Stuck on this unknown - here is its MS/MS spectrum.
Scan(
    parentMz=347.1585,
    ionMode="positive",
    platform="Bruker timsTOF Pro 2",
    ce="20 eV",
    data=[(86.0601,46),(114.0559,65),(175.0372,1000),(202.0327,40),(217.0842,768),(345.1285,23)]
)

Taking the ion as [M+H]+, the neutral mass is 347.1585 - 1.0073 = 346.1512 Da.
Formula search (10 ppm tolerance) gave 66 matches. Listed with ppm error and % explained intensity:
C11H19FN8O4 -0.3 ppm, 99%
C13H22F4N2O4 -1.0 ppm, 99%
C16H21F3N2O3 +2.3 ppm, 99%
C14H18N8O3 +3.0 ppm, 99%
C19H20F2N2O2 +5.6 ppm, 99%
Tie-break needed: C16H21F3N2O3 = C14H18N8O3 on fragment coverage. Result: C16H21F3N2O3 (+2.3 ppm, RDBE 6).
Key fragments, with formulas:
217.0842 C11H12F3O+, loss of C5H10N2O2
175.0372 C8H6F3O+, loss of C8H16N2O2
114.0559 C5H8NO2+, loss of C11H14F3NO
86.0601 C4H8NO+, loss of C12H14F3NO2
Structure: CC(=O)NC(C)C(=O)NCc1ccc(OC(C)C)cc1C(F)(F)F (C16H21F3N2O3).
